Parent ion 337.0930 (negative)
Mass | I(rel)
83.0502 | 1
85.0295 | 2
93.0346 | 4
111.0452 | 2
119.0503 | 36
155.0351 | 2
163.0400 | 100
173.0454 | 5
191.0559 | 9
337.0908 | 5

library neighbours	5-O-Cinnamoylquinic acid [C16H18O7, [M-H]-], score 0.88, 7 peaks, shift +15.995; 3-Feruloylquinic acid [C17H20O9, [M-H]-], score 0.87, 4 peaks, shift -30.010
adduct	[M-H]-
candidate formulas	C16H18O8 (+0.3 ppm), C11H21F3O6S (-2.4 ppm), C9H21ClF2N4O3S (+3.5 ppm); 43 CHNOPSFCl formulas within 5 ppm
formula	C16H18O8
fragments	191.0559 C7H11O6-; 173.0454 C7H9O5-; 163.0400 C9H7O3-; 119.0503 C8H7O-; 93.0346 C6H5O-
np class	Shikimates and Phenylpropanoids; Phenylpropanoids (C6-C3); Cinnamic acids and derivatives
groups	carboxylic acid, ester, phenol, alcohol, benzene ring
smiles	O=C(C=Cc1ccc(O)cc1)OC1CC(O)(C(=O)O)CC(O)C1O
name	3-p-coumaroylquinic acid
reported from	Prunus avium, Hypericum perforatum, Prunus domestica, Prunus cerasus and 6 more
instrument	Orbitrap ID-X
collision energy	merged NCE 20/30/60
